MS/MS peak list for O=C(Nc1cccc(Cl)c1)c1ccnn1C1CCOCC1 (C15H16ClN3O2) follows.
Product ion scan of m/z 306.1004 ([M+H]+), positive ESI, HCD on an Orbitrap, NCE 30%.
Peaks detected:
95.0237   1000, 113.0342   703, 222.0431   355, 67.0539   200, 85.0644   165,
57.0696   118, 43.0177   89, 234.0430   24
